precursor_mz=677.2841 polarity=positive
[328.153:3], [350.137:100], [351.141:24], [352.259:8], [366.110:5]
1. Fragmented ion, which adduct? [2M+Na]+
2. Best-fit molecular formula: C19H21NO4
3. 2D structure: O=C(O)COc1ccc(C(=O)N(CC)c2cc(C)cc(C)c2)cc1
4. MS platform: Bruker timsTOF Pro 2
5. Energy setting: 20/40/60 eV combined
6. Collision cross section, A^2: 268.2
